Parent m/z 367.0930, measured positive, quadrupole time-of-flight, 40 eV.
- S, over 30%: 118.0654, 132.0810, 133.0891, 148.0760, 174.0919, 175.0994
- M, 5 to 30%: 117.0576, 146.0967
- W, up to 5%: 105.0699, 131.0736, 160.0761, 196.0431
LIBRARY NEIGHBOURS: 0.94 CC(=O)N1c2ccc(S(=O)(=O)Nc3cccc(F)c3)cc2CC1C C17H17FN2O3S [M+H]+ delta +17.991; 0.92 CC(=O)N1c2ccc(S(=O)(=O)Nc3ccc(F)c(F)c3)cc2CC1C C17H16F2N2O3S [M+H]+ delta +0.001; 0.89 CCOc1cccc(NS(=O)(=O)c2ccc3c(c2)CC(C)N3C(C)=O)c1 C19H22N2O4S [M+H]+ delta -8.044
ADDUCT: [M+H]+
NEUTRAL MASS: 366.0850
CANDIDATE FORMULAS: C16H15FN2O7 (-1.7 ppm), C17H16F2N2O3S (+2.1 ppm), C8H21F2N6O2PS2 (-4.3 ppm); 154 CHNOPSFCl formulas within 10 ppm
FORMULA: C17H16F2N2O3S
SMILES: CC(=O)N1c2ccc(S(=O)(=O)Nc3cc(F)cc(F)c3)cc2CC1C
NAME: 1-acetyl-N-(3,5-difluorophenyl)-2-methyl-2,3-dihydro-1H-indole-5-sulfonamide
